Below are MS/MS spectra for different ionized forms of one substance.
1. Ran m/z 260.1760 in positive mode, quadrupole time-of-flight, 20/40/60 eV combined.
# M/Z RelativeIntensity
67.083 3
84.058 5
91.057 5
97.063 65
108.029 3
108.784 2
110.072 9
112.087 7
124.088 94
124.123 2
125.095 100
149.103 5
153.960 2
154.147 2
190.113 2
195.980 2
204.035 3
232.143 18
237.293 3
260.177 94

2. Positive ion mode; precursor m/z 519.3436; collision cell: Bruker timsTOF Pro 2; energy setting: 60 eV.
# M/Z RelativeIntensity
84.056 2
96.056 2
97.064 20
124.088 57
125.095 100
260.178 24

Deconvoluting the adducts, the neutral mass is 259.1687 from 260.1760 as [M+H]+; 259.1682 from 519.3436 as [2M+H]+.
Top-ranked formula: C15H21N3O. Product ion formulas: from the [M+H]+ precursor, 232.143 C13H18N3O+; 124.088 C6H10N3+; 112.087 C5H10N3+; 110.072 C5H8N3+. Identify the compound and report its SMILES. CCc1ccc(C)cc1OCc1nnc(C)n1CC.
